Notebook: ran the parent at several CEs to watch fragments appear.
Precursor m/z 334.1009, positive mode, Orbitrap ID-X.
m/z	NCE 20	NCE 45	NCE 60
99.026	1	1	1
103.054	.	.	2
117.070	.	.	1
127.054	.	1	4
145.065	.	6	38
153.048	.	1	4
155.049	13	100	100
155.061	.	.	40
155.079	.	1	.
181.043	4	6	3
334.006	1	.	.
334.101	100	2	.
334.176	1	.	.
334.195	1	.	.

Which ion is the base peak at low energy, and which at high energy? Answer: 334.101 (C19H16N3OS+) and 155.049 (C11H7O+), respectively.
Q: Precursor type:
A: [M+H]+
Q: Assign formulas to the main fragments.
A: 155.049 C11H7O+
Q: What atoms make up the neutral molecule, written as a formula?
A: C19H15N3OS
Q: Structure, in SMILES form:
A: Cc1cc(C)c2sc(NC(=O)c3ccc4ccccc4c3)nc2n1
